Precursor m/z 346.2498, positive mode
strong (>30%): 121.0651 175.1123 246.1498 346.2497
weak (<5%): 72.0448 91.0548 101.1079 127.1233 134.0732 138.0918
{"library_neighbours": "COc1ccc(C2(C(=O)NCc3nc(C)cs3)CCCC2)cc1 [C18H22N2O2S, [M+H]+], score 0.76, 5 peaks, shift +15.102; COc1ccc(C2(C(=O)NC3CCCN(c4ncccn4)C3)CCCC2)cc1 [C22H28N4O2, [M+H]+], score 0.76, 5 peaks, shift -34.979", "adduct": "[M+H]+", "neutral_mass": "345.2416", "formula": "C20H31N3O2", "fragments": "246.1498 C15H20NO2+; 175.1123 C12H15O+; 138.0918 C8H12NO+; 121.0651 C8H9O+; 72.0448 C3H6NO+", "groups": "amide; methoxy; tertiary amine; benzene ring; piperazine", "smiles": "COc1ccc(C2(C(=O)NCCN3CCN(C)CC3)CCCC2)cc1", "instrument": "Bruker timsTOF Pro 2", "collision_energy": "20/40/60 eV combined", "ccs": "188.2"}
